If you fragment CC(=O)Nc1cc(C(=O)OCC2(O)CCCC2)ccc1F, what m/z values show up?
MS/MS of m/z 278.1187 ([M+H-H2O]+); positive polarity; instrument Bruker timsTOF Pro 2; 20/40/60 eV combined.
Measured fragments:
# Peak m/z	INTENSITY	annotation
77.040	0.03
79.056	0.10
81.071	0.30	C6H9+
83.030	0.06
90.035	0.09
110.041	0.36	C6H5FN+
112.057	0.08	C6H7FN+
138.036	0.18	C7H5FNO+
152.051	0.06	C8H7FNO+
180.047	1.00	C9H7FNO2+
198.057	0.36	C9H9FNO3+
Ion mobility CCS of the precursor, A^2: 163.3
